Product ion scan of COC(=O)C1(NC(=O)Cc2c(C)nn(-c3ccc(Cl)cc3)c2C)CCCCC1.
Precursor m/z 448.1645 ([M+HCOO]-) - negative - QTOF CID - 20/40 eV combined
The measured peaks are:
203.017 4
285.116 22
326.143 100
327.140 5
370.126 5
370.134 35
370.145 9
402.159 86
402.168 12
CCS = 211.0
